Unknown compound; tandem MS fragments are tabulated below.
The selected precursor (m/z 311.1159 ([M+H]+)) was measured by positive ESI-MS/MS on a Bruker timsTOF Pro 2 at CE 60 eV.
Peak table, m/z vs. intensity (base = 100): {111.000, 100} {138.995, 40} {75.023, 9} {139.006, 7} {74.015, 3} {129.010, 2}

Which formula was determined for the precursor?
C15H20ClN2O3+
Formula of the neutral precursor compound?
C15H19ClN2O3
Can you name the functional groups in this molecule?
carboxylic acid, amide, tertiary amine, benzene ring, piperazine, aryl chloride
Name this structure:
4-[4-(4-chlorobenzoyl)piperazin-1-yl]butanoic acid
SMILES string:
O=C(O)CCCN1CCN(C(=O)c2ccc(Cl)cc2)CC1
